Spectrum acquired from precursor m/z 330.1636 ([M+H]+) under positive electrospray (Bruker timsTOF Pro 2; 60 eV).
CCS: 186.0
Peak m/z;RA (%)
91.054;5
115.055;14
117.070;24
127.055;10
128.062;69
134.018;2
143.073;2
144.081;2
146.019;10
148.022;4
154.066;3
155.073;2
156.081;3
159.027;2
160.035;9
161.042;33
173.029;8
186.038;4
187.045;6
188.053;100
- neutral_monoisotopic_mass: 329.1562
- Formula, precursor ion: C18H24N3OS+
- Which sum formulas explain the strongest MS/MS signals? 188.053 C11H10NS+, 187.045 C11H9NS+, 173.029 C10H7NS+, 117.070 C9H9+, 115.055 C9H7+
- Looking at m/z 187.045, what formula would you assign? C11H9NS+
- Product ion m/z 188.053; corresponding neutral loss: C7H14N2O
- Notable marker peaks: 91.054 = benzyl/tropylium
- Molecular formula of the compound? C18H23N3OS
- From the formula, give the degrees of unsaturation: 9
- Annotated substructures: lactam; tertiary amine; benzene ring; piperazine; thiazole
- Proposed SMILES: Cc1ncsc1-c1ccc(CN2CCNC(=O)C2C(C)C)cc1
